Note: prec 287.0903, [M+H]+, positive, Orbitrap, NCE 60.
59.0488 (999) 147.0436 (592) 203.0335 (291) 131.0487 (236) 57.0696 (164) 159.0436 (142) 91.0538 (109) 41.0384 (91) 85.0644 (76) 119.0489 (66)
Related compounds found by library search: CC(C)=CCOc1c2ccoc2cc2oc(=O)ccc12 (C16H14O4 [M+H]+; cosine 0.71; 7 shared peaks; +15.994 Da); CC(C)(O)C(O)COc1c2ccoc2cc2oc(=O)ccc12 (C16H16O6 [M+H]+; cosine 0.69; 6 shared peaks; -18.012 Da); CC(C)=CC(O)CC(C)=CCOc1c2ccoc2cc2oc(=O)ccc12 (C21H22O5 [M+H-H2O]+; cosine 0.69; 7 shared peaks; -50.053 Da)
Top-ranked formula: C16H14O5
State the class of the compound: Phenylpropanoids and polyketides / Coumarins and derivatives
Classify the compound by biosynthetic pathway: Shikimates and Phenylpropanoids > Coumarins > Furocoumarins
Key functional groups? benzene ring; furan; epoxide
Any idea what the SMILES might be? CC1(C)OC1COc1c2ccoc2cc2oc(=O)ccc12
Common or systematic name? (+)-Oxypeucedanin
